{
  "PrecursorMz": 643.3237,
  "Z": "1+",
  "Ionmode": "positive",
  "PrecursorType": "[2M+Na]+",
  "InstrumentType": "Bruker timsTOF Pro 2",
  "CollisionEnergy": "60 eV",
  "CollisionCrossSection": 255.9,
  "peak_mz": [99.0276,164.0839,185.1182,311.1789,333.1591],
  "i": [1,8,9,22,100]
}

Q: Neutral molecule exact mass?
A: 310.1681
Q: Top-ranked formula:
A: C19H22N2O2
